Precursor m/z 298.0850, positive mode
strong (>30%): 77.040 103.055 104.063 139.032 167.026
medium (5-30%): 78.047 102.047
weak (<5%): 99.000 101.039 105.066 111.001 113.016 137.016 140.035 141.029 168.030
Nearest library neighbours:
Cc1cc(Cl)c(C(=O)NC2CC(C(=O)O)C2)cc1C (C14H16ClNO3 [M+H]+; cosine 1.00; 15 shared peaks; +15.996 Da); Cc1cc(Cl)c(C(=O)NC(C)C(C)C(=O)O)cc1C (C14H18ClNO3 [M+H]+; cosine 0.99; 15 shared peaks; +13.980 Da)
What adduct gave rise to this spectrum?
[M+H]+
Chemical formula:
C14H16ClNO4
Which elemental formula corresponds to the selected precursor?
C14H17ClNO4+
Determine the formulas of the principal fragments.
167.026 C9H8ClO+; 139.032 C8H8Cl+; 104.063 C8H8+; 103.055 C8H7+; 102.047 C8H6+; 77.040 C6H5+
Substructure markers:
77.040 = phenyl
What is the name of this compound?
4-(2-chloro-4,5-dimethylbenzoyl)morpholine-2-carboxylic acid
Resolved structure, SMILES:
O=C(O)C1CN(C(=O)c2cc(C)c(C)cc2Cl)CCO1
Instrument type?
Bruker timsTOF Pro 2
CE:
60 eV
Collision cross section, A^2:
163.4
